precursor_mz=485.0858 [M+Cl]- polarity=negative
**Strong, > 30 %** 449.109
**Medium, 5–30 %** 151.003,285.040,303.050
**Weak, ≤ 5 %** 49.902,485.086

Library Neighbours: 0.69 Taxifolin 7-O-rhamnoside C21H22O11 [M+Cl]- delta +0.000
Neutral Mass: 450.1162
Candidate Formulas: C21H22O11 (+0.4 ppm), C15H23F4N2O7P (-3.3 ppm), C20H18ClF3N6O (-4.2 ppm); 162 CHNOPSFCl formulas within 5 ppm
Formula: C21H22O11
Neutral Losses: ClH (hydrogen chloride) to 449.109
Np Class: Shikimates and Phenylpropanoids / Flavonoids
Smiles: CC1OC(OC2C(=O)c3c(O)cc(O)cc3OC2c2ccc(O)c(O)c2)C(O)C(O)C1O
Reported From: Smilax glabra, Vitis vinifera, Hypericum perforatum and others
Instrument: Orbitrap ID-X
Collision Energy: NCE 15
